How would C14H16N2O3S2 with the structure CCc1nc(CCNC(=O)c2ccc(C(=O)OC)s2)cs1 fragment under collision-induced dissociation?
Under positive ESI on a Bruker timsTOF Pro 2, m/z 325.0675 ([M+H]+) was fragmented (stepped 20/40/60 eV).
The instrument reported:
85.011 : 0.18
97.982 : 0.07
110.990 : 0.04
113.006 : 0.02
125.030 : 0.03
140.054 : 0.55
141.001 : 0.07
142.050 : 0.03
168.996 : 1.00
170.993 : 0.06
325.068 : 0.56
